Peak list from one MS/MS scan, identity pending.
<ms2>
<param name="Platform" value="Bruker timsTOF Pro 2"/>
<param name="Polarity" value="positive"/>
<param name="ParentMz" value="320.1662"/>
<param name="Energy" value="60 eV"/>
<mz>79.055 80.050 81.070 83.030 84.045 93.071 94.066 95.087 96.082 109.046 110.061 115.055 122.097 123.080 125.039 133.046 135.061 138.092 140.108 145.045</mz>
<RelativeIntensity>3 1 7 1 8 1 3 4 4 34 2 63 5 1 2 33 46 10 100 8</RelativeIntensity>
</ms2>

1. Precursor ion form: [M+H]+
2. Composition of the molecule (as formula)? C18H22FNO3
3. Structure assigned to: 3-{1-[4-(4-fluorophenyl)but-3-enoyl]piperidin-2-yl}propanoic acid
4. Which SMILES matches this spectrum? O=C(O)CCC1CCCCN1C(=O)CC=Cc1ccc(F)cc1
